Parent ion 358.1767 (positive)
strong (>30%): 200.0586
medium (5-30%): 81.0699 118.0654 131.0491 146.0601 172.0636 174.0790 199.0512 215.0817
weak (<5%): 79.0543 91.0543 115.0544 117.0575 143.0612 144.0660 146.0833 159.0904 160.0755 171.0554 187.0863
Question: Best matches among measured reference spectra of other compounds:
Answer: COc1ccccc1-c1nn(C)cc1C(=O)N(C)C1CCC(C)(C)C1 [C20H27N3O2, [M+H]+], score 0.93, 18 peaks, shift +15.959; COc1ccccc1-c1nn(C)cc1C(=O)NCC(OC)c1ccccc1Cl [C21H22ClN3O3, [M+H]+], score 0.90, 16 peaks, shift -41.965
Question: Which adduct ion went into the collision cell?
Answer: [M+H]+
Question: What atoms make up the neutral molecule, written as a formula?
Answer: C19H23N3O4
Question: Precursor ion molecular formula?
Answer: C19H24N3O4+
Question: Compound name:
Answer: 4-[3-(2-methoxyphenyl)-1-methyl-1H-pyrazole-4-amido]cyclohexane-1-carboxylic acid
Question: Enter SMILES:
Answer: c1(OC)ccccc1-c1nn(C)cc1C(=O)NC1CCC(C(=O)O)CC1
Question: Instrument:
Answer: Bruker timsTOF Pro 2
Question: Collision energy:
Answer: 60 eV
Question: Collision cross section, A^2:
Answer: 188.8
